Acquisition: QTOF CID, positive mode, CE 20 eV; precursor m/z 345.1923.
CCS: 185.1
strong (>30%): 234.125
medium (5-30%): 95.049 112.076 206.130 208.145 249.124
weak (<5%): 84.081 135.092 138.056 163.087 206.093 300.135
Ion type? [M+H]+. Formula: C18H24N4O3. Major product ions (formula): 300.135 C16H18N3O3+; 249.124 C13H17N2O3+; 234.125 C12H16N3O2+; 208.145 C11H18N3O+; 206.130 C11H16N3O+; 135.092 C8H11N2+; 112.076 C6H10NO+; 95.049 C6H7O+. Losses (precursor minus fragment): C2H7N (dimethylamine or ethylamine) to 300.135. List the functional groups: amide, lactam, furan, pyrazole. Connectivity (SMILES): CCN1C(=O)CC(C(=O)NCc2occc2C)C1c1cnn(C)c1C.
